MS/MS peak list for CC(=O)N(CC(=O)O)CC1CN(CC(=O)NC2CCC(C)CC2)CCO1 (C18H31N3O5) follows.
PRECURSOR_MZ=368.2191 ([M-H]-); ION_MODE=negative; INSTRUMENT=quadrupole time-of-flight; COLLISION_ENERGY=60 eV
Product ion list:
- 72.045, 74% C3H6NO-
- 74.024, 17% C2H4NO2-
- 138.129, 24% C9H16N-
- 154.124, 100% C9H16NO-
- 181.137, 17% C10H17N2O-
- 209.166, 40% C12H21N2O-
- 213.162, 24% C11H21N2O2-
- 326.208, 9% C16H28N3O4-
